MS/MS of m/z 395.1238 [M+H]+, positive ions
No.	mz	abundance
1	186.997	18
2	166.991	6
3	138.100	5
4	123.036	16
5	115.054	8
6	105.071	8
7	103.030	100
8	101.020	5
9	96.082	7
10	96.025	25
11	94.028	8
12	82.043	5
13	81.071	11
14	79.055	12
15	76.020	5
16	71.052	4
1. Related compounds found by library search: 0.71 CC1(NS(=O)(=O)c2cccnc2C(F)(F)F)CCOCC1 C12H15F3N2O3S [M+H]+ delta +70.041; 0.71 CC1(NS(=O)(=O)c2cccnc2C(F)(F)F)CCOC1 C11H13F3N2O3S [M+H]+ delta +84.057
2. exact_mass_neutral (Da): 394.1174
3. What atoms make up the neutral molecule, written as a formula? C16H21F3N2O4S
4. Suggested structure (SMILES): c1(S(=O)(=O)NC(C2CCCO2)C2(CO)CCC2)cccnc1C(F)(F)F
5. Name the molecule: N-{[1-(hydroxymethyl)cyclobutyl](oxolan-2-yl)methyl}-2-(trifluoromethyl)pyridine-3-sulfonamide
6. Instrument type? Bruker timsTOF Pro 2
7. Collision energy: 60 eV
8. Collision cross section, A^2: 266.4
